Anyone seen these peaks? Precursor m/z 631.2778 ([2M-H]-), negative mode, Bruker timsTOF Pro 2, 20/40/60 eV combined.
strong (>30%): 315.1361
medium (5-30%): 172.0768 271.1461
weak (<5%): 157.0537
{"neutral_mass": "316.1423", "formula": "C17H20N2O4", "precursor_ion": "C34H39N4O8-", "fragments": "315.1361 C17H19N2O4-; 271.1461 C16H19N2O2-; 172.0768 C11H10NO-", "rdbe": "9", "groups": "carboxylic acid; amide; methoxy; benzene ring; pyridine", "name": "(2R)-2-[(7-methoxy-2-methylquinolin-3-yl)formamido]-3-methylbutanoic acid", "smiles": "COc1ccc2cc(C(=O)NC(C(=O)O)C(C)C)c(C)nc2c1"}
